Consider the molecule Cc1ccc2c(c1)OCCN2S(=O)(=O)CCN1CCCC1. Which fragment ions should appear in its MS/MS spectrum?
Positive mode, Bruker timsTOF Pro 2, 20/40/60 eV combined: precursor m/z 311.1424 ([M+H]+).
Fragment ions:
148.076   100 = C9H10NO+; 164.075   57 = C6H14NO2S+; 162.059   45 = C6H12NO2S+; 120.081   36 = C8H10N+; 311.143   23 = C15H23N2O3S+; 98.097   15 = C6H12N+; 133.053   13 = C8H7NO+; 77.040   13 = C6H5+; 91.055   12 = C7H7+; 70.066   8 = C4H8N+; 134.060   8 = C8H8NO+; 93.071   8 = C7H9+; 121.065   7 = C8H9O+; 84.082   7 = C5H10N+; 107.050   6 = C7H7O+; 80.050   6; 79.055   5 = C6H7+; 71.074   5 = C4H9N+; 103.055   4 = C8H7+; 105.058   4 = C7H7N+
Collision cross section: 167.7
